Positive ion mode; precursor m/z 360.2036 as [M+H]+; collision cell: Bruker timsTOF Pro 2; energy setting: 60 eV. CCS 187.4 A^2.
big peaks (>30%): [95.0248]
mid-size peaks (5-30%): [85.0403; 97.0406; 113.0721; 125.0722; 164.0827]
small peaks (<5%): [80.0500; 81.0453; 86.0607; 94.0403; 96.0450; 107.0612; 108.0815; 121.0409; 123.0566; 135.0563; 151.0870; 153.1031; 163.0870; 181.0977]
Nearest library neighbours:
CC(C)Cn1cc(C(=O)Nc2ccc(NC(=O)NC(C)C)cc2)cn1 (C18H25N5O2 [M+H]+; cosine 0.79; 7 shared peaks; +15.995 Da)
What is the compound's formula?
C18H25N5O3
Connectivity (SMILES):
CCn1cc(OC2COCC2NC(=O)c2ccnn2CC2CCC2)cn1
Which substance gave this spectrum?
1-(cyclobutylmethyl)-N-[(3S,4S)-4-[(1-ethyl-1H-pyrazol-4-yl)oxy]oxolan-3-yl]-1H-pyrazole-5-carboxamide
